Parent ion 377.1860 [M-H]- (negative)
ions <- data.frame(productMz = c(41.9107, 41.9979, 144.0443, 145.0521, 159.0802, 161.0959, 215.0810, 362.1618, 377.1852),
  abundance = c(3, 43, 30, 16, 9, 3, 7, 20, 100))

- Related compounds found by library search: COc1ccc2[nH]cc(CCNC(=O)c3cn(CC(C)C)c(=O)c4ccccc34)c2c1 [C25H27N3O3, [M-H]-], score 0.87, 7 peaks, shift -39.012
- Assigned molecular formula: C23H26N2O3
- Label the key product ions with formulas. 362.1618 C22H22N2O3-; 215.0810 C12H11N2O2-; 161.0959 C11H13O-; 159.0802 C11H11O-; 145.0521 C9H7NO-; 144.0443 C9H6NO-; 41.9979 CNO-
- Diagnostic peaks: 41.9979 = cyanate
- What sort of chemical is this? Indoles and derivatives / Indoles
- List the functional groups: amide; methoxy; benzene ring; indole
- Putative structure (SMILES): O(C)c1ccc2[nH]cc(CCNC(=O)C3(c4ccccc4)CCOCC3)c2c1
- Which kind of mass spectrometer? Orbitrap ID-X
- CE: NCE 20/30/60 merged
